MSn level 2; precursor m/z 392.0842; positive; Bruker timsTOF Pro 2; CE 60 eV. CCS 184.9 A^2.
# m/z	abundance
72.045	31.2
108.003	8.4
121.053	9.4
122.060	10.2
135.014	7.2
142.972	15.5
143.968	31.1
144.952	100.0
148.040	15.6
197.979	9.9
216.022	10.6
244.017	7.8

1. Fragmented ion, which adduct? [M+H]+
2. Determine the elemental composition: C18H18ClN3O3S
3. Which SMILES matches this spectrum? N(C)(C)C(=O)c1ccc(OC)c(NCc2cnoc2-c2ccc(Cl)s2)c1
